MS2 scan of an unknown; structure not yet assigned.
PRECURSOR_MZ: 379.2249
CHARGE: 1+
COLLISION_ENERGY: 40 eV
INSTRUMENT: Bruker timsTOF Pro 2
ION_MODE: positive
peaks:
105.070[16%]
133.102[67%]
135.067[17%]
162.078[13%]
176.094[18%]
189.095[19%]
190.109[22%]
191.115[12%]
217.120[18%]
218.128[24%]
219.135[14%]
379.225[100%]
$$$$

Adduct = [M+H]+
Formula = C21H26N6O
Smiles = Cc1ccc(C(C)(C)C(=O)N2CCN(c3ccc4nnc(C)n4n3)CC2)cc1
